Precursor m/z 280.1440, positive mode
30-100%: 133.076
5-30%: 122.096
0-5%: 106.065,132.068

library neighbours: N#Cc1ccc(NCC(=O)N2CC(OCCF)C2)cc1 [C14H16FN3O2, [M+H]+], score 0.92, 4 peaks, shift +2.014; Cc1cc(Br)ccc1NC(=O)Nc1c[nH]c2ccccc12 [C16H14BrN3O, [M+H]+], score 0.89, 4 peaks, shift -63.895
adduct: [M+H]+
neutral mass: 279.1372
formula: C17H17N3O
fragments: 133.076 C8H9N2+; 122.096 C8H12N+; 106.065 C7H8N+
groups: urea; benzene ring; indole
smiles: CCc1ccc(NC(=O)Nc2c[nH]c3ccccc23)cc1
instrument: Orbitrap ID-X
collision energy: NCE 30%
